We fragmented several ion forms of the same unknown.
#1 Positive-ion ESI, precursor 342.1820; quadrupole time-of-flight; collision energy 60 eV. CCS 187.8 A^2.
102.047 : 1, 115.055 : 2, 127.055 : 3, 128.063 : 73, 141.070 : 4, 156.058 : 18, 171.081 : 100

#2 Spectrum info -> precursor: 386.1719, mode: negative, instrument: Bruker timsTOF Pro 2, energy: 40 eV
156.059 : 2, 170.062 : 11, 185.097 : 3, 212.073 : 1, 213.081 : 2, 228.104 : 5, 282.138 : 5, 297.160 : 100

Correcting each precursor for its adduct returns 341.1747 from 342.1820 as [M+H]+; 341.1737 from 386.1719 as [M+HCOO]-.
1. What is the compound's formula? C19H23N3O3
2. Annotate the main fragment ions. from the [M+H]+ precursor, 171.081 C12H11O+; 141.070 C11H9+; 128.063 C10H8+
3. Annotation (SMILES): c1cc2cc(CNC(=O)C3CCCN(C(N)=O)C3)ccc2cc1OC
